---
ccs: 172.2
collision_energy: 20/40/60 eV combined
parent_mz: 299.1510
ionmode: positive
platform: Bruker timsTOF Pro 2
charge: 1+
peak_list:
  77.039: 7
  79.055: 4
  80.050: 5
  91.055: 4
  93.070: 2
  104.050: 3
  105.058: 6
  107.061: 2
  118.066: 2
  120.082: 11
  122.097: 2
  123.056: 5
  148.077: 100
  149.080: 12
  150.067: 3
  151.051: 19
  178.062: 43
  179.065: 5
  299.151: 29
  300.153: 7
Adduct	[M+H]+
Formula	C16H18N4O2
Groups	amide; aniline nitrogen; benzene ring; pyrimidine
Smiles	CN(C)c1ccc(C(=O)N2CCc3nc[nH]c(=O)c3C2)cc1
Name	6-[4-(dimethylamino)benzoyl]-3H,4H,5H,6H,7H,8H-pyrido[4,3-d]pyrimidin-4-one
